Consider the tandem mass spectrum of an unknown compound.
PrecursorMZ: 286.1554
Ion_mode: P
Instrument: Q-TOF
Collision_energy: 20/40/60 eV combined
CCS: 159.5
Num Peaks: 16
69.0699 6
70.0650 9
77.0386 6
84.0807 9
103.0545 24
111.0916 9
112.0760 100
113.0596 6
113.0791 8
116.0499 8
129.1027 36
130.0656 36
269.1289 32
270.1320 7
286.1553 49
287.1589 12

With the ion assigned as [M+H]+, the free molecule has mass 286.1554 - 1.0073 = 285.1481.
Tolerance 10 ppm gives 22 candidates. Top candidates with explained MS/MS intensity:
C7H21FN7O2P +1.0 ppm, 89%
C16H19N3O2 +1.4 ppm, 91%
C13H20FN3O3 -2.6 ppm, 66%
C11H19F4N3O +6.0 ppm, 65%
C9H16FN9O +6.8 ppm, 79%
Formula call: C16H19N3O2 | +1.4 ppm | RDBE 9
Assign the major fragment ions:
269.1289 C16H17N2O2+, loss of ammonia (H3N)
130.0656 C9H8N+, loss of C7H12N2O2
129.1027 C6H13N2O+, loss of C10H7NO
112.0760 C6H10NO+, loss of C10H10N2O
103.0545 C8H7+, loss of C8H13N3O2
Note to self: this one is CC1NC(=O)CCC1NC(=O)CCc1ccc(C#N)cc1, C16H19N3O2.
